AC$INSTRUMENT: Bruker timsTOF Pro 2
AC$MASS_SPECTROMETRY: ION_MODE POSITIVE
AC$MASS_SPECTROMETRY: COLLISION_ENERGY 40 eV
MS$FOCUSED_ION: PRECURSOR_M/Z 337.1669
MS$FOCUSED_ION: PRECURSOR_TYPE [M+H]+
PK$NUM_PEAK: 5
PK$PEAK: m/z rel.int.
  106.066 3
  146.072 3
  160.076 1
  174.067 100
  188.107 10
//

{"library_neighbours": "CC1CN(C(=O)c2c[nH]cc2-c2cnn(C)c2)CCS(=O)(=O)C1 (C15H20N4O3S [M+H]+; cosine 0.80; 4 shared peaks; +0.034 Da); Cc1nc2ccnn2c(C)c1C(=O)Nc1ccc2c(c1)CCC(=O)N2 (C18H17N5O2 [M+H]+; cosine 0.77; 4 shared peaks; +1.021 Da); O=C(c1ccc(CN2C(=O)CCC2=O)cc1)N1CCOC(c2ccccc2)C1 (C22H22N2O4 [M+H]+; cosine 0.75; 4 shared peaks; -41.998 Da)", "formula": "C19H20N4O2", "rdbe": "12", "smiles": "Cc1cc(C)n2ncc(C(=O)N3CCOC(c4ccccc4)C3)c2n1"}
